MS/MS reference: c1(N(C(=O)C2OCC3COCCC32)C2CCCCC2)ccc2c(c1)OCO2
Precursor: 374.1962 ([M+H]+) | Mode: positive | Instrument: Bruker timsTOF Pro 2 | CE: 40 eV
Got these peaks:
79.055;0.063 = C6H7+,81.071;0.111 = C6H9+,83.050;0.073 = C5H7O+,85.029;0.045 = C4H5O2+,95.050;0.041 = C6H7O+,97.065;0.489 = C6H9O+,109.065;0.095 = C7H9O+,127.076;1.000 = C7H11O2+,138.055;0.124 = C7H8NO2+,176.035;0.132 = C9H6NO3+,244.097;0.036 = C14H14NO3+,292.120;0.040 = C15H18NO5+
CCS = 189.2
